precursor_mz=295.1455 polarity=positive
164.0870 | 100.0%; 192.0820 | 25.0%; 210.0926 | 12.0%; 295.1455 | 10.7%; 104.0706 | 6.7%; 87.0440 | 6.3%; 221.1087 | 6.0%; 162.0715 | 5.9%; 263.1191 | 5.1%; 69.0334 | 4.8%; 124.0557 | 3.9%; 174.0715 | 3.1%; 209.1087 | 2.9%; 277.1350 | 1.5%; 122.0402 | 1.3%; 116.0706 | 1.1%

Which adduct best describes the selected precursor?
[M+H]+
exact_mass_neutral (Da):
294.1380
Formula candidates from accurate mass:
C15H19FN2O3 (+0.9 ppm), C12H20F2N2O4 (-3.0 ppm), C10H20ClFN6O (+3.8 ppm); 13 CHNOPSFCl formulas within 5 ppm
Which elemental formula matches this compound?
C15H19FN2O3
Top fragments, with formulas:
221.1087 C12H14FN2O+, 192.0820 C11H11FNO+, 164.0870 C10H11FN+, 104.0706 C4H10NO2+, 87.0440 C4H7O2+
Which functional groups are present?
ester; amide; methoxy; aniline nitrogen; benzene ring; pyrrolidine; aryl fluoride
Which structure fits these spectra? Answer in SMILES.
COC(=O)CCNC(=O)C1CCN(c2ccccc2F)C1
MS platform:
Orbitrap ID-X
Energy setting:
NCE 30%
